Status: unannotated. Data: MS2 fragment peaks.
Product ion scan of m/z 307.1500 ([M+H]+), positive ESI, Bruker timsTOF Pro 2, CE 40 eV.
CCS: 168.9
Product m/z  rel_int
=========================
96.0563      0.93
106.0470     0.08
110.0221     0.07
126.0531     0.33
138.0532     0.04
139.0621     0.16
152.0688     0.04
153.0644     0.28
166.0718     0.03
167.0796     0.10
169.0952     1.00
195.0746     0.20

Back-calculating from [M+H]+, 307.1500 - 1.0073 yields a neutral mass of 306.1427 Da.
Mass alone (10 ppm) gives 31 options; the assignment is C11H17F3N6O, error +3.7 ppm, RDBE 5.
Here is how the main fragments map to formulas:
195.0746 C7H10F3N2O+, loss of C4H8N4
169.0952 C6H12F3N2+, loss of C5H6N4O
167.0796 C6H10F3N2+, loss of C5H8N4O
153.0644 C5H8F3N2+, loss of C6H10N4O
139.0621 C5H7N4O+, loss of C6H11F3N2
126.0531 C4H7F3N+, loss of C7H11N5O
106.0470 C4H6F2N+, loss of C7H12FN5O
Proposed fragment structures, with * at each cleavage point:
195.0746 *C(=O)N1CCN(CC(F)(F)F)CC1
169.0952 *N1CCN(CC(F)(F)F)CC1
167.0796 *N1CCN(CC(F)(F)F)CC1
139.0621 *C(=O)NCc1ncn(C)n1
Correct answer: N1(C(=O)NCc2ncn(C)n2)CCN(CC(F)(F)F)CC1 with formula C11H17F3N6O
